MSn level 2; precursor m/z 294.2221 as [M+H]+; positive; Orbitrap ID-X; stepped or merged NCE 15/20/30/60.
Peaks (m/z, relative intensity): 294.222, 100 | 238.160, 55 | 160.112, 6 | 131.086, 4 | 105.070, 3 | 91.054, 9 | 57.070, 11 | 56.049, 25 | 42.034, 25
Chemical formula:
C21H27N
Exam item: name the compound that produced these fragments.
Budipine
Translate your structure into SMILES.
CC(C)(C)N1CCC(c2ccccc2)(c2ccccc2)CC1
